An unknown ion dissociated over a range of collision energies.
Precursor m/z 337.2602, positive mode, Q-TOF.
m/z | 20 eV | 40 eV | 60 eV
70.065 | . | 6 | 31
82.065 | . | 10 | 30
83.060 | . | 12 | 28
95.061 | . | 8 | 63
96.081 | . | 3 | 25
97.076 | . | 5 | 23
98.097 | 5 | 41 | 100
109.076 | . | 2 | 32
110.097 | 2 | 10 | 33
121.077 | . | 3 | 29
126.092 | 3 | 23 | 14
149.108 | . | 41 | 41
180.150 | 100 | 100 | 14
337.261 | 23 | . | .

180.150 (C10H18N3+) is most intense at low collision energy but is overtaken by 98.097 (C6H12N+) at high collision energy.
{"adduct": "[M+H]+", "fragments": "180.150 C10H18N3+, 149.108 C9H13N2+, 126.092 C7H12NO+, 121.077 C7H9N2+, 110.097 C7H12N+, 109.076 C6H9N2+, 98.097 C6H12N+, 97.076 C5H9N2+", "formula": "C18H32N4O2", "smiles": "COC1(CNCC2CCCN(C)C2c2cncn2C)CCOCC1", "name": "[(4-methoxyoxan-4-yl)methyl]({[(2R,3S)-1-methyl-2-(1-methyl-1H-imidazol-5-yl)piperidin-3-yl]methyl})amine"}
